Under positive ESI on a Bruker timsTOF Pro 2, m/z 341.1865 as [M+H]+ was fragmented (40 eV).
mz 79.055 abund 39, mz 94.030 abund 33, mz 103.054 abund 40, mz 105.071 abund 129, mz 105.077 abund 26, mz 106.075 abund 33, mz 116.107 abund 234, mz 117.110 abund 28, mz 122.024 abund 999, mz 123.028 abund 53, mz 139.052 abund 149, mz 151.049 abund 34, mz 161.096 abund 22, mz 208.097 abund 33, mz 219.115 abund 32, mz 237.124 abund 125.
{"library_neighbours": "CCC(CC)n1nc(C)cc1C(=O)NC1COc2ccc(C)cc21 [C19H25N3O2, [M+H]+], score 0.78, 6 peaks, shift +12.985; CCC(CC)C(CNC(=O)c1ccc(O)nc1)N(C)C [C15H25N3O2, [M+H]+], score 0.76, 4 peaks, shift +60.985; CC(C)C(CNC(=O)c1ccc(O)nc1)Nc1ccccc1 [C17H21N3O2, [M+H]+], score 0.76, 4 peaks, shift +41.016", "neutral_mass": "340.1787", "formula": "C20H24N2O3", "precursor_ion": "C20H25N2O3+", "fragments": "122.024 C6H4NO2+, 116.107 C6H14NO+, 105.071 C8H9+", "rdbe": "10", "smiles": "CC(Oc1ccc(C(=O)NCCC2CCCO2)cn1)c1ccccc1"}
